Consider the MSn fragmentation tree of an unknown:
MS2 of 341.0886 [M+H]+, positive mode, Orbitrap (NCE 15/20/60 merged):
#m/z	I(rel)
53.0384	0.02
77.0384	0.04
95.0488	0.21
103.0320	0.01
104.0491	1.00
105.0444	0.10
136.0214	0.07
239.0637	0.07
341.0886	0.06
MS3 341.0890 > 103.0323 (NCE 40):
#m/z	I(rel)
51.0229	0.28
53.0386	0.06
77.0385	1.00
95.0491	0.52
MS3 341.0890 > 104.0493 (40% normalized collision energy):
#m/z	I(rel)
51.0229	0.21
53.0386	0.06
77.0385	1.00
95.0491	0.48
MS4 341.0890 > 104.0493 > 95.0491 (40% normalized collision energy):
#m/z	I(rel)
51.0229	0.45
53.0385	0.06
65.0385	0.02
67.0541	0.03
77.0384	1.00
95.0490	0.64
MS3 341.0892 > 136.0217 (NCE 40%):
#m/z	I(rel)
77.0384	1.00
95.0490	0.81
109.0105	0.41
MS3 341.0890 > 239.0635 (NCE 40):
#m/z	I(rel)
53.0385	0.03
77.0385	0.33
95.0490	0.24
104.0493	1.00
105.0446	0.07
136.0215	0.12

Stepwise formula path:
C17H17N4S2+ -(C14H10N2S)-> C3H7N2S+
C17H17N4S2+ -(C10H11N3S2)-> C7H6N+
C17H17N4S2+ -(C10H11N3S)-> C7H6NS+
C17H17N4S2+ -(C3H6N2S)-> C14H11N2S+
{"formula": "C17H16N4S2", "smiles": "CN(C)N=C1SC(=Nc2ccccc2)C(=Nc2ccccc2)S1"}
